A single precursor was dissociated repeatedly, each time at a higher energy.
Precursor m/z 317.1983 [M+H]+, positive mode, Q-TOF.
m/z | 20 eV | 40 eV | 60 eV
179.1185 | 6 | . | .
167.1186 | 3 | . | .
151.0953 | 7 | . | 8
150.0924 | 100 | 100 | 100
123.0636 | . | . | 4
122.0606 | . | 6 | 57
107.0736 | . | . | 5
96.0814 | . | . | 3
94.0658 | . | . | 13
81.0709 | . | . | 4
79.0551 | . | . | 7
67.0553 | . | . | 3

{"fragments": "150.0924 C9H12NO+, 122.0606 C7H8NO+, 94.0658 C6H8N+", "formula": "C17H24N4O2", "smiles": "CCn1c(C)cc(C(=O)NCC2CCOC2c2cn[nH]c2)c1C"}
